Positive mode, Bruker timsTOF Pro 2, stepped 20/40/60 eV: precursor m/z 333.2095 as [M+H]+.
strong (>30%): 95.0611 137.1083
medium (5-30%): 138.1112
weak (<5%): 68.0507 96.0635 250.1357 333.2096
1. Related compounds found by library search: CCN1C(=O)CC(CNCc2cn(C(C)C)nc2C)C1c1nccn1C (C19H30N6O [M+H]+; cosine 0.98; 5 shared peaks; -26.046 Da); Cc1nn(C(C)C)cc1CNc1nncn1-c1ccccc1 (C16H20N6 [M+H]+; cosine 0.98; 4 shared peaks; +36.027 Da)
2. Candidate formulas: C17H32O4S (+0.3 ppm), C18H25FN4O (+3.0 ppm), C18H28N4S (-3.7 ppm), C12H27F3N4O3 (-3.9 ppm), C15H29FN4OS (-7.2 ppm); 21 CHNOPSFCl formulas within 10 ppm
3. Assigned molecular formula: C18H25FN4O
4. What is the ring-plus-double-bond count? 8
5. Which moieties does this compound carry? tertiary amine; pyridine; piperidine; pyrazole; aryl fluoride
6. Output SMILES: Cc1nn(C(C)C)cc1CN1CCC(Oc2ncccc2F)CC1
7. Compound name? 3-fluoro-2-[(1-{[3-methyl-1-(propan-2-yl)-1H-pyrazol-4-yl]methyl}piperidin-4-yl)oxy]pyridine
